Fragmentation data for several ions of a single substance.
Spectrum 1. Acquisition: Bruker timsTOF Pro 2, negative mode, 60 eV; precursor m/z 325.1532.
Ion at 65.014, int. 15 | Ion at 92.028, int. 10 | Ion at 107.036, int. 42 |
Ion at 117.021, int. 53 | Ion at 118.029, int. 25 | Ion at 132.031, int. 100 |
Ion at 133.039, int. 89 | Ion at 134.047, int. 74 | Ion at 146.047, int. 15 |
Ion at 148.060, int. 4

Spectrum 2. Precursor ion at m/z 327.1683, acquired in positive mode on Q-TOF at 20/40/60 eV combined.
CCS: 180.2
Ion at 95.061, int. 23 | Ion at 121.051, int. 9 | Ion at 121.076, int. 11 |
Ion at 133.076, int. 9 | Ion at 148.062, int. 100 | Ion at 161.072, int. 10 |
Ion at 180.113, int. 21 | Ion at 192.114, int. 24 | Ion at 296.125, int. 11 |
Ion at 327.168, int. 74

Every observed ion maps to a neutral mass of 326.1605 from 325.1532 as [M-H]-, 326.1610 from 327.1683 as [M+H]+.
1. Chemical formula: C15H18N8O
2. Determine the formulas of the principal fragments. from the [M+H]+ precursor, 296.125 C14H14N7O+; 192.114 C10H14N3O+; 180.113 C9H14N3O+; 148.062 C6H6N5+; 95.061 C5H7N2+
3. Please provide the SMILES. CN1C(=O)CC(CNc2ncnc3[nH]ncc23)C1c1cnn(C)c1
